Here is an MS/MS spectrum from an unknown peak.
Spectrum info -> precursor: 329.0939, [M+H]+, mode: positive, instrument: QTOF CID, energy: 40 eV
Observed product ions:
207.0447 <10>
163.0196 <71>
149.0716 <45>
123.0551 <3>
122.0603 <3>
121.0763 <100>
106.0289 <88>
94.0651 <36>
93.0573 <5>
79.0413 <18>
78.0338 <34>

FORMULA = C17H13FN2O4
SMILES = O=C(NCCOC(=O)c1cc2cc(F)ccc2o1)c1ccncc1
